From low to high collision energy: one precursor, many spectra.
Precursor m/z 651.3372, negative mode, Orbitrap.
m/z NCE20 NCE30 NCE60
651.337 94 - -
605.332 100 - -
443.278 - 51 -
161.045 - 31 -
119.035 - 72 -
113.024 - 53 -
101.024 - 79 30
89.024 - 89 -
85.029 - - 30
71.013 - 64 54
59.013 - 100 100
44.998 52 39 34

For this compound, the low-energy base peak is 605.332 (C33H49O10-) and the high-energy base peak is 59.013 (C2H3O2-).
Question: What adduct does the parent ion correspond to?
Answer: [M+HCOO]-
Question: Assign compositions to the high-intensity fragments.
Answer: 605.332 C33H49O10-, 443.278 C27H39O5-, 161.045 C6H9O5-, 119.035 C4H7O4-, 113.024 C5H5O3-, 101.024 C4H5O3-, 89.024 C3H5O3-, 85.029 C4H5O2-
Question: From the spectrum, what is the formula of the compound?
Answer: C33H50O10
Question: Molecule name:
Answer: (1beta,3beta,9xi,11alpha,14xi)-1,3,11-Trihydroxyfurosta-5,20(22),25-trien-27-yl beta-D-glucopyranoside
Question: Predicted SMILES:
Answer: OC1C(OCC(=C)CCC2=C(C)C3C(CC4C5CC=C6CC(O)CC(O)C6(C)C5C(O)CC43C)O2)OC(CO)C(O)C1O
Question: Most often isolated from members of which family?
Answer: Ranunculaceae
